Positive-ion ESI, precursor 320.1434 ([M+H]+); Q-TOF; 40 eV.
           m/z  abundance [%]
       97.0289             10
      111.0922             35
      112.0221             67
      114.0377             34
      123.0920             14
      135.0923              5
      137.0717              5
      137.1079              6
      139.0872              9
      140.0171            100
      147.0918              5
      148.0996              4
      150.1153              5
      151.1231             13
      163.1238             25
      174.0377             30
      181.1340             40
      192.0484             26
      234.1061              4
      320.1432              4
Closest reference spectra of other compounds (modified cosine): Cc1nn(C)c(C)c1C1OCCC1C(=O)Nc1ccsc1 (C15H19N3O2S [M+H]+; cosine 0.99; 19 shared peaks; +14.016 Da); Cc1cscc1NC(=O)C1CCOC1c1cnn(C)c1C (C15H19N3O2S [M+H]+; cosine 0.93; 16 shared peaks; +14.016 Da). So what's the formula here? C16H21N3O2S. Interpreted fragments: 181.1340 C10H17N2O+; 140.0171 C6H6NOS+; 114.0377 C5H8NS+; 112.0221 C5H6NS+; 111.0922 C6H11N2+. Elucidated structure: Cc1cscc1NC(=O)C1CCOC1c1c(C)nn(C)c1C.
